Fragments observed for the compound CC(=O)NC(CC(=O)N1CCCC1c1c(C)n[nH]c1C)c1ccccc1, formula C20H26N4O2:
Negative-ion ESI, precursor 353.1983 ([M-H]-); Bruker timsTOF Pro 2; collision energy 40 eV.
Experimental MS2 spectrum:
major (30-100%): 147.0928 [C9H11N2-]	206.1305 [C11H16N3O-] | moderate (5-30%): 131.0615 [C8H7N2-]	134.0846 [C8H10N2-]	135.0924 [C8H11N2-]	146.0613 [C9H8NO-]	164.1192 [C9H14N3-]	294.1611 [C18H20N3O-] | minor (0-5%): 132.0695 [C8H8N2-]	205.0986 [C11H13N2O2-]
Ion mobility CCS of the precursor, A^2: 184.3
